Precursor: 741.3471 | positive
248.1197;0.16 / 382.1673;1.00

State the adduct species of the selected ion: [2M+Na]+
Formula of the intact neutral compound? C18H25N5OS
Write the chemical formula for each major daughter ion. 382.1673 C18H25N5NaOS+, 248.1197 C11H19N3NaS+
Can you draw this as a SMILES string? CN(Cc1scnc1C)CC1CCN(C(=O)Nc2ccc(C)nc2)C1
What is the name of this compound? 3-({methyl[(4-methyl-1,3-thiazol-5-yl)methyl]amino}methyl)-N-(6-methylpyridin-3-yl)pyrrolidine-1-carboxamide
MS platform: Bruker timsTOF Pro 2
CE: stepped 20/40/60 eV
Collision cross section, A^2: 254.9
